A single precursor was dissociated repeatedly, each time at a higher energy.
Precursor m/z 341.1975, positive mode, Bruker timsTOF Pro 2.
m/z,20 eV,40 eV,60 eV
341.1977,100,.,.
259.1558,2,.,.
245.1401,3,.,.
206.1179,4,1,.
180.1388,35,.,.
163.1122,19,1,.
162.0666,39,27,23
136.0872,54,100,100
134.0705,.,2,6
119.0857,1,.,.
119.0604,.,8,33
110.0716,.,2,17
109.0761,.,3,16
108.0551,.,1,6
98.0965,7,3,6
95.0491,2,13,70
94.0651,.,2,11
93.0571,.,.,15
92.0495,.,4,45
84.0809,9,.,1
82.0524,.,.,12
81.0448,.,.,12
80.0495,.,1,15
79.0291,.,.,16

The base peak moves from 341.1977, C19H25N4O2+, at the lowest energy to 136.0872, C7H10N3+, at the highest.
ADDUCT	[M+H]+
FRAGMENTS	180.1388 C11H18NO+, 163.1122 C11H15O+, 162.0666 C8H8N3O+, 136.0872 C7H10N3+, 119.0604 C7H7N2+, 109.0761 C6H9N2+, 95.0491 C6H7O+, 94.0651 C6H8N+
FORMULA	C19H24N4O2
SMILES	Cc1ccc(C2CCCCCN2C(=O)Nc2ccc(C3CC3)nn2)o1
